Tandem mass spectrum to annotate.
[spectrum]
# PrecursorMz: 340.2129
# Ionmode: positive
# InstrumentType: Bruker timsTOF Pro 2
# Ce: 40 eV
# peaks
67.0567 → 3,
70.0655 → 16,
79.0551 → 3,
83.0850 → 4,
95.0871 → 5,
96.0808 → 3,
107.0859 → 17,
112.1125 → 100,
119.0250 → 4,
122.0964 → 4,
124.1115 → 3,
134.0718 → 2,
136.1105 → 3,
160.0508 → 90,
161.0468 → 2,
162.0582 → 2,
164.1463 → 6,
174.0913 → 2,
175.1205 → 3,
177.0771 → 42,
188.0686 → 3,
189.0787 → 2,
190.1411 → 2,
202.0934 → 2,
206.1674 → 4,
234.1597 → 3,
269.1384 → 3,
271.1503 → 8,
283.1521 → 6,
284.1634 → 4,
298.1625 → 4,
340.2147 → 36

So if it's [M+H]+, the molecule itself is 340.2129 - 1.0073 = 339.2056 Da.
Accurate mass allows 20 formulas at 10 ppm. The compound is C19H25N5O (-0.8 ppm, 10 rings plus double bonds).
Can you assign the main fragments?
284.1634 C16H20N4O+, loss of C3H6N
177.0771 C8H9N4O+, loss of C11H17N
160.0508 C8H6N3O+, loss of C11H20N2
122.0964 C8H12N+, loss of C11H14N4O
112.1125 C7H14N+, loss of C12H12N4O
107.0859 C8H11+, loss of C11H15N5O
95.0871 C7H11+, loss of C12H15N5O
83.0850 C6H11+, loss of C13H15N5O
70.0655 C4H8N+, loss of C15H18N4O
Annotated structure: N-{3-cyclopropyl-3-azabicyclo[3.3.1]nonan-9-yl}-3-methyl-[1,2,4]triazolo[4,3-a]pyridine-6-carboxamide (C19H25N5O), C12CCCC(CN(C3CC3)C1)C2NC(=O)c1ccc2nnc(C)n2c1
